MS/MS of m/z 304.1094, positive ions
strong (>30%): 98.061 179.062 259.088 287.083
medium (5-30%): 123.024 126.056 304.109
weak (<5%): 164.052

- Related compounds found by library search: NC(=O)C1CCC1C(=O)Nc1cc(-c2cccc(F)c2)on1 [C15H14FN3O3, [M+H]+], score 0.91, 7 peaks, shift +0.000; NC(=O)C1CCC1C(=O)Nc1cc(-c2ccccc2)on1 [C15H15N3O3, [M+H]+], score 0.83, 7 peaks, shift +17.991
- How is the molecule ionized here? [M+H]+
- Monoisotopic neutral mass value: 303.1019
- Identify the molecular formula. C15H14FN3O3
- Neutral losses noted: H3N (ammonia) to 287.083, CH3NO (formamide (or NH3 + CO)) to 259.088
- Substance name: N1-[5-(4-fluorophenyl)-1,2-oxazol-3-yl]cyclobutane-1,2-dicarboxamide
- Canonical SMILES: NC(=O)C1CCC1C(=O)Nc1cc(-c2ccc(F)cc2)on1
- Which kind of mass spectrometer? Bruker timsTOF Pro 2
- CE: 20 eV
- Collision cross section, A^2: 168.5
